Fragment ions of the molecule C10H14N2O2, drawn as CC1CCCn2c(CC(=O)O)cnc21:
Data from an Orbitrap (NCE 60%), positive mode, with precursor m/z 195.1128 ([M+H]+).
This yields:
TALL [> 30 %]: 149.1072 [C9H13N2+] | MEDIUM [5–30 %]: 134.0837 [C8H10N2+]; 133.0759 [C8H9N2+]; 108.0680 [C6H8N2+]; 107.0602 [C6H7N2+]; 69.0696 [C5H9+] | SHORT [≤ 5 %]: 121.0759 [C7H9N2+]; 95.0601 [C5H7N2+]
